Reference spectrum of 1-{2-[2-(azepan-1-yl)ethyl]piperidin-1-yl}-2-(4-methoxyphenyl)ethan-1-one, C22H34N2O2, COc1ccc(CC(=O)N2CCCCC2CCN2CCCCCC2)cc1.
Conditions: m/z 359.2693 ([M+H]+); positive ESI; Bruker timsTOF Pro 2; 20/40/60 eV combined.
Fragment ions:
84.081 <0.38> (C5H10N+); 112.113 <0.03> (C7H14N+); 121.066 <0.24> (C8H9O+); 260.165 <0.83> (C16H22NO2+); 359.270 <1.00> (C22H35N2O2+)
Ion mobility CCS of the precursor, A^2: 186.8
